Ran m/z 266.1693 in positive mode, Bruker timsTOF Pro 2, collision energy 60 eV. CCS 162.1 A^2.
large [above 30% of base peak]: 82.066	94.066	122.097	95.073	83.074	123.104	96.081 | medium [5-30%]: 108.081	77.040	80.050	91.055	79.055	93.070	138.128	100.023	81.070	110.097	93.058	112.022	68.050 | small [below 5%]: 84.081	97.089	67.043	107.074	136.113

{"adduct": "[M+H]+", "formula": "C14H23N3S", "smiles": "C1(C)(C)C2NCCCC2C1NCc1nc(C)cs1", "name": "8,8-dimethyl-N-[(4-methyl-1,3-thiazol-2-yl)methyl]-2-azabicyclo[4.2.0]octan-7-amine"}
